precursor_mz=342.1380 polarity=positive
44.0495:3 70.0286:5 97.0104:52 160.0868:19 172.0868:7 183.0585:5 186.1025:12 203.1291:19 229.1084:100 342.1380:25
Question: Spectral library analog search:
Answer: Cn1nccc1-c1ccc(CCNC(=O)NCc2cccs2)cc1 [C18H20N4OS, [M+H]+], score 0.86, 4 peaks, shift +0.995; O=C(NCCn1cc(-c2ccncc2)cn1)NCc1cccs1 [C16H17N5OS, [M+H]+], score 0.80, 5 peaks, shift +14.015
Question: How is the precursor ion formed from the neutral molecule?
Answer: [M+H]+
Question: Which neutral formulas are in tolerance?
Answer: C16H21ClFN3O2 (+0.3 ppm), C17H19N5OS (-0.9 ppm), C17H25ClNO2P (-1.2 ppm), C12H19F4N5S (+2.9 ppm), C12H14F3N9 (-5.0 ppm); 27 CHNOPSFCl formulas within 5 ppm
Question: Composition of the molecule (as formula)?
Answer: C17H19N5OS
Question: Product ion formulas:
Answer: 229.1084 C12H13N4O+, 203.1291 C11H15N4+, 186.1025 C11H12N3+, 183.0585 C8H11N2OS+, 172.0868 C10H10N3+, 160.0868 C9H10N3+, 97.0104 C5H5S+, 70.0286 C3H4NO+
Question: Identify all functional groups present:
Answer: urea, pyridine, thiophene, pyrazole
Question: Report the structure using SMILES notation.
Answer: Cc1cc(-c2cccnc2)nn1CCNC(=O)NCc1cccs1
Question: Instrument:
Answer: Orbitrap ID-X
Question: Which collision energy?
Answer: NCE 15/20/30/60 merged
